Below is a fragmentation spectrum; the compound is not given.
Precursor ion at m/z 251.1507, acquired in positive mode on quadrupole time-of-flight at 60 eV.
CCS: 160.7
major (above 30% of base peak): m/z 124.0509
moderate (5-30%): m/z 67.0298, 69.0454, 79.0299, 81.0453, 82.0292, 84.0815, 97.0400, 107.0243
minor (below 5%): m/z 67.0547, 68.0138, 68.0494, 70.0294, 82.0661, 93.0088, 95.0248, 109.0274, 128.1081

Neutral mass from [M+H]+: 251.1507 - 1.0073 = 250.1434 Da.
We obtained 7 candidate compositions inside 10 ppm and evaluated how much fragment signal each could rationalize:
C12H18N4O2 +1.8 ppm, 100%
C10H23N2O3P -4.8 ppm, 60%
C7H19ClN8 +5.2 ppm, 65%
Assigning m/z 68.0138 as C3H2NO+ works for C12H18N4O2; the same peak has no subformula in C7H19ClN8.
Best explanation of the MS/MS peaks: C12H18N4O2 (+1.8 ppm, RDBE 6).
Interpreting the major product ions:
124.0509 C5H6N3O+, loss of C7H13NO
107.0243 C5H3N2O+, loss of C7H16N2O
84.0815 C5H10N+, loss of C7H9N3O2
82.0292 C4H4NO+, loss of C8H15N3O
81.0453 C4H5N2+, loss of C8H14N2O2
79.0299 C4H3N2+, loss of C8H16N2O2
70.0294 C3H4NO+, loss of C9H15N3O
68.0138 C3H2NO+, loss of C9H17N3O
67.0298 C3H3N2+, loss of C9H16N2O2
Portions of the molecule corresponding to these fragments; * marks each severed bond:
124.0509 *C(=O)c1cnn(C)c1N
107.0243 *C(=O)c1cnn(C)c1*
81.0453 *c1cnn(C)c1*
79.0299 *c1cnn(C)c1*
Verdict: rac-4-[(4aR,7aS)-octahydrocyclopenta[b][1,4]oxazine-4-carbonyl]-1-methyl-1H-pyrazol-5-amine, formula C12H18N4O2, SMILES Cn1ncc(C(=O)N2CCOC3CCCC32)c1N.
